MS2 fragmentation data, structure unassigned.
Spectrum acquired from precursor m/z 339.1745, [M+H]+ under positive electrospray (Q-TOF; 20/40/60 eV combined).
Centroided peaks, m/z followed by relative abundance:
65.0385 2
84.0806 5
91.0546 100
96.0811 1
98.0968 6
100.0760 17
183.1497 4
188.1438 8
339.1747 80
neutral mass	338.1664
precursor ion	C17H27N2O3S+
fragments	100.0760 C5H10NO+; 98.0968 C6H12N+; 91.0546 C7H7+
diagnostic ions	100.0760 = methylene-morpholinium, 91.0546 = benzyl/tropylium, 84.0806 = tetrahydropyridinium (piperidine type)
formula	C17H26N2O3S
rdbe	6
groups	tertiary amine; sulfonamide; benzene ring; piperidine; morpholine
smiles	O=S(=O)(Cc1ccccc1)N1CCCCC1CN1CCOCC1
